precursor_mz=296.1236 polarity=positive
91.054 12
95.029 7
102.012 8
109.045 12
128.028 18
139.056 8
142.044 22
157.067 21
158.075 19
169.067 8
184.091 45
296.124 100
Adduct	[M+H]+
Candidate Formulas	C14H18FN3OS (+2.9 ppm), C16H16F3NO (-7.0 ppm), C15H19FNO2P (+8.7 ppm), C6H17ClF3N7O (+9.5 ppm); 29 CHNOPSFCl formulas within 10 ppm
Formula	C14H18FN3OS
Fragments	184.091 C8H14N3S+; 158.075 C6H12N3S+; 142.044 C5H8N3S+; 139.056 C8H8FO+; 128.028 C4H6N3S+; 109.045 C7H6F+; 102.012 C2H4N3S+; 91.054 C7H7+
Diagnostic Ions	109.045 = fluorobenzyl
Smiles	CC(C)(C)c1nnc(SCCOc2ccccc2F)[nH]1
Instrument	Bruker timsTOF Pro 2
Collision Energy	stepped 20/40/60 eV
Ccs	166.3
